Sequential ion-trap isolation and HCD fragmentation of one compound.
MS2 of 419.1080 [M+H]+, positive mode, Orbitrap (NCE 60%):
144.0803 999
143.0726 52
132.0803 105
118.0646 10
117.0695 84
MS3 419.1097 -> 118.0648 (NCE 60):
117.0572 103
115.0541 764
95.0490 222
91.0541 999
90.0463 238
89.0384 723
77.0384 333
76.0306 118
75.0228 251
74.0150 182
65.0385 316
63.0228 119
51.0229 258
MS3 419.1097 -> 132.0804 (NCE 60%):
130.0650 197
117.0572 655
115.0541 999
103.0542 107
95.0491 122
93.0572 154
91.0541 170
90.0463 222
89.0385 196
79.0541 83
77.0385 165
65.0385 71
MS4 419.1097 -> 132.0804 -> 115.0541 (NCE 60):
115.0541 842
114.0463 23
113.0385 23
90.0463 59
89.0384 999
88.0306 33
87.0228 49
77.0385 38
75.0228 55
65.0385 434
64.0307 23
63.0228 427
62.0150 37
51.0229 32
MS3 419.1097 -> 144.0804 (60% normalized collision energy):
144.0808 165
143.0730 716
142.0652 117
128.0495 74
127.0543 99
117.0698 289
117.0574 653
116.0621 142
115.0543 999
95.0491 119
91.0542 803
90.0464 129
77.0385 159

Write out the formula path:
C20H23N2O4S2+ -(C12H15NO4S2)-> C8H8N+
C20H23N2O4S2+ -(C11H13NO4S2)-> C9H10N+ -(H3N)-> C9H7+
C20H23N2O4S2+ -(C10H13NO4S2)-> C10H10N+
{"formula": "C20H22N2O4S2", "smiles": "O=S1(=O)CC(NCCc2c[nH]c3ccccc23)C(S(=O)(=O)c2ccccc2)C1"}
